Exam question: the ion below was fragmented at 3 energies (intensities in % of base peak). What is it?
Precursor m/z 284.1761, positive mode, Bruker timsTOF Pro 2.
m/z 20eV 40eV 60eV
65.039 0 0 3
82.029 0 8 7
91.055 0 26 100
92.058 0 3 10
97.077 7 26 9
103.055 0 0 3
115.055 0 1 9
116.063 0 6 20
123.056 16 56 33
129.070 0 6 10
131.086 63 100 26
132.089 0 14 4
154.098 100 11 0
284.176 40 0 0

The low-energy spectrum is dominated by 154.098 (C7H12N3O+), the high-energy spectrum by 91.055 (C7H7+).
Adduct	[M+H]+
Formula	C17H21N3O
Smiles	Cc1c(C(=O)N(C)C2CCCc3ccccc32)cnn1C
